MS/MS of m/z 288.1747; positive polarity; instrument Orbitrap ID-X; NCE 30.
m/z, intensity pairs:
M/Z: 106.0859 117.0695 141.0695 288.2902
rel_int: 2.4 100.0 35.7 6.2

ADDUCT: [M+H]+
FORMULA: C21H21N
FRAGMENTS: 141.0695 C11H9+; 117.0695 C9H9+
CLASS: Benzenoids / Naphthalenes
GROUPS: tertiary amine, benzene ring
SMILES: CN(CC=Cc1ccccc1)Cc1cccc2ccccc12
NAME: Naftifine
